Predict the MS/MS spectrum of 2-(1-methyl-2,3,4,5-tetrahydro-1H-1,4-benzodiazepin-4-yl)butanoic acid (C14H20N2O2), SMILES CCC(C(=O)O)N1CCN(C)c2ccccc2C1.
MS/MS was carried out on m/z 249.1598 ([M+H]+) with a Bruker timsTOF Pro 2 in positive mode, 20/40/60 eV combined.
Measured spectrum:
**ABUNDANT [above 30% of base peak]** 146.0968 [C10H12N+]	162.1155 [C10H14N2+]	134.0967 [C9H12N+]	118.0655 [C8H8N+]
**LESS ABUNDANT [5-30%]** 131.0729 [C9H9N+]	91.0547 [C7H7+]	132.0794 [C9H10N+]	130.0654 [C9H8N+]
